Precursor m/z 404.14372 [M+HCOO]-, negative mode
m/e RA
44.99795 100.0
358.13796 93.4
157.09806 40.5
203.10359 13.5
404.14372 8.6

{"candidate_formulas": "C22H21N3S (-0.3 ppm), C16H20F3N3O3 (-0.4 ppm), C18H24ClF2NO2 (-2.4 ppm), C19H19F2N3O2 (+2.7 ppm); 37 CHNOPSFCl formulas within 5 ppm", "formula": "C16H20F3N3O3", "smiles": "CNC(=O)CC1CN(C(=O)NCc2cccc(C(F)(F)F)c2)CC1O", "instrument": "Orbitrap ID-X", "collision_energy": "15% (normalized)"}
